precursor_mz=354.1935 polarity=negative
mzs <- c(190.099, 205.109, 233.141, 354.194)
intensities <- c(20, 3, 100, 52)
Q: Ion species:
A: [M-H]-
Q: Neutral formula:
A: C19H25N5O2
Q: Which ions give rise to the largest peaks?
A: 233.141 C12H17N4O-; 205.109 C10H13N4O-; 190.099 C10H12N3O-
Q: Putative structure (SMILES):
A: Cc1cc(C)c(C(=O)N2CCC(c3cc(O)nc(N4CCCC4)n3)C2)[nH]1
Q: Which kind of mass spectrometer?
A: Bruker timsTOF Pro 2
Q: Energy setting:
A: stepped 20/40/60 eV
Q: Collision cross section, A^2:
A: 188.7
